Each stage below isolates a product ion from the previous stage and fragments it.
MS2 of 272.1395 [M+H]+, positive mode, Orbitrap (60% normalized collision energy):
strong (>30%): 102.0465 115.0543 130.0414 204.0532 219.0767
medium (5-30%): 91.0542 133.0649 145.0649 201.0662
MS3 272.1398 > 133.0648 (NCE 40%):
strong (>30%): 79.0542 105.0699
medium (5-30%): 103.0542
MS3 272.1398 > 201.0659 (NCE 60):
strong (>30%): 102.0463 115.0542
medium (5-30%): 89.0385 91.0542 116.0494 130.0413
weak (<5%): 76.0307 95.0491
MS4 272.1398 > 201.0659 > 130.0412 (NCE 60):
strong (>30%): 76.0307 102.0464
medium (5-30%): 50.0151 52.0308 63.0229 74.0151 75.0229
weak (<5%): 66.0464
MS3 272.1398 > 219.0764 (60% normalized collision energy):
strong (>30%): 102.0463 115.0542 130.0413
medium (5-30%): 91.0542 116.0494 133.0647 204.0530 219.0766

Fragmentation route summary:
C15H18N3O2+ -(C4H9N)-> C11H9N2O2+
- Formula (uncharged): C15H17N3O2
- Elucidated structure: c1cccc(-c2cc(C(=O)N3CC(C)C3)[nH]n2)c1OC
